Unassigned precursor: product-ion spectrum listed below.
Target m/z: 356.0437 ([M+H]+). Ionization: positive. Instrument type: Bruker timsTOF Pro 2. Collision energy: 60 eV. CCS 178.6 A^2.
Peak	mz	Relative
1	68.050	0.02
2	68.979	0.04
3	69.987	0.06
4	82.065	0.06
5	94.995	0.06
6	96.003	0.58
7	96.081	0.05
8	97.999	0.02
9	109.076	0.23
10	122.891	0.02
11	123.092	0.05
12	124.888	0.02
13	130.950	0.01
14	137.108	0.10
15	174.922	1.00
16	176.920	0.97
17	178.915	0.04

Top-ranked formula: C14H18BrN3OS
Q: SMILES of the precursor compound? CCn1nc(C)c(CC(=O)NCc2cc(Br)cs2)c1C
Name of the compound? N-[(4-bromothiophen-2-yl)methyl]-2-(1-ethyl-3,5-dimethyl-1H-pyrazol-4-yl)acetamide
